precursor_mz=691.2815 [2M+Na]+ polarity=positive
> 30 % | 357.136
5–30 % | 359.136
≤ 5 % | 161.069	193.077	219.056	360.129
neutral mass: 334.1463
formula: C16H22N4O2S
groups: methoxy, urea, pyridine, thiazole
smiles: COc1ncccc1CNC(=O)NCc1csc(C(C)(C)C)n1
instrument: Bruker timsTOF Pro 2
collision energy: stepped 20/40/60 eV
ccs: 256.6
